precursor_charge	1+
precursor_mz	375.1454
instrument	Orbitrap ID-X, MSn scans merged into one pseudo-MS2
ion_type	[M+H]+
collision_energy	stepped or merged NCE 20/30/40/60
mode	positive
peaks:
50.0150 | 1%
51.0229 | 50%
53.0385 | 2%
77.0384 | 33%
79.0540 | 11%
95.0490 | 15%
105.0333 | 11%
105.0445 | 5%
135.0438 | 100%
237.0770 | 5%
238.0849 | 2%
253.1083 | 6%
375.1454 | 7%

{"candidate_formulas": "C21H18N4O3 (+0.6 ppm), C14H24F2O9 (-1.9 ppm), C10H21ClF2N8O3 (-3.2 ppm), C18H24F2O4S (+4.8 ppm); 53 CHNOPSFCl formulas within 5 ppm", "formula": "C21H18N4O3", "rdbe": "15", "groups": "benzene ring", "smiles": "Cc1ccc(-c2ccc3nn(Cc4ccc5c(c4)OCO5)c(=O)n3n2)cc1C"}
